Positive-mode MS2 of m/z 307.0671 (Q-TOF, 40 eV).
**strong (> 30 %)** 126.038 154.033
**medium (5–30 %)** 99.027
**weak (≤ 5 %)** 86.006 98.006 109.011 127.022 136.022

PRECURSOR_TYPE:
[M+H-CH3OH]+
Monoisotopic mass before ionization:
338.0856
Elemental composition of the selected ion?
C15H16ClN2OS+
Note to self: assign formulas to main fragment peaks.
154.033 C7H8NOS+; 126.038 C6H8NS+
m/z 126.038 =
C6H8NS+
Fragment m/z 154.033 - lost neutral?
C8H8ClN
Formula:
C16H19ClN2O2S
Structural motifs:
amide, methoxy, benzene ring, thiazole, aryl chloride
Annotated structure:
COC(CNC(=O)c1ncsc1C(C)C)c1ccc(Cl)cc1
